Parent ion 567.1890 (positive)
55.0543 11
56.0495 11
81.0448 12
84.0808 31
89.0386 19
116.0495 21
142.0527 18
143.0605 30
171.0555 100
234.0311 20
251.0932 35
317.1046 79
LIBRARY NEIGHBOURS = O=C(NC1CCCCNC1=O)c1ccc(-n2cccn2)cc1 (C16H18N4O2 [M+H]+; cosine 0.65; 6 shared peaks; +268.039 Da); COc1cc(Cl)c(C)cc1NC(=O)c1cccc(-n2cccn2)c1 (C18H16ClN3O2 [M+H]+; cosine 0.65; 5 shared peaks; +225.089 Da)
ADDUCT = [M+H]+
NEUTRAL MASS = 566.1824
FORMULA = C27H25F3N8OS
FRAGMENTS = 317.1046 C13H16F3N4S+; 251.0932 C14H11N4O+; 171.0555 C10H7N2O+; 143.0605 C9H7N2+; 84.0808 C5H10N+
SMILES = N#Cc1cc2cc(CN3CCC(Nc4ncnc5sc(CC(F)(F)F)cc45)CC3)c(O)cc2n1Cc1cn[nH]c1
INSTRUMENT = Orbitrap ID-X, MSn scans merged into one pseudo-MS2
COLLISION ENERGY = merged NCE 20/30/40/60
